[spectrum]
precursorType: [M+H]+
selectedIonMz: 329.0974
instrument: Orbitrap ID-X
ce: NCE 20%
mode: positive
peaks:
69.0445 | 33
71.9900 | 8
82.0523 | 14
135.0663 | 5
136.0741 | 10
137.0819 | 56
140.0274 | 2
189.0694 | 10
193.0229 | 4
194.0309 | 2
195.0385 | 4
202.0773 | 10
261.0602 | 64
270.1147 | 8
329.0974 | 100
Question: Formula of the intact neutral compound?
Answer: C15H13FN6S
Question: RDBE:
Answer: 12
Question: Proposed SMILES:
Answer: Fc1ccc(-c2cn3nc(NCCn4ccnc4)sc3n2)cc1
